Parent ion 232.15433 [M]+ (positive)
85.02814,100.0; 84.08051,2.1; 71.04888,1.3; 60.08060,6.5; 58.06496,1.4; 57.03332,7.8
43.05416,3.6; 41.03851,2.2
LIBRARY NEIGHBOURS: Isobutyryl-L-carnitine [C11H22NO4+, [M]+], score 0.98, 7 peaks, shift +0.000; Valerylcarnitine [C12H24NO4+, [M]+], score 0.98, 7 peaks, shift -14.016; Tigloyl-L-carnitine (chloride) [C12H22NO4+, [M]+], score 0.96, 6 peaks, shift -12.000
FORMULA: C11H22NO4+
FRAGMENTS: 85.02814 C4H5O2+; 60.08060 C3H10N+; 57.03332 C3H5O+
DIAGNOSTIC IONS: 85.02814 = acylcarnitine marker, 60.08060 = protonated trimethylamine
CLASS: Fatty Acyls / Fatty acid esters
NP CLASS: Fatty acids / Fatty esters
GROUPS: carboxylic acid; ester; quaternary ammonium
SMILES: CCCC(=O)OC(CC(=O)O)C[N+](C)(C)C
NAME: O-Butanoylcarnitine
INSTRUMENT: Orbitrap ID-X
COLLISION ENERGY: NCE 60%
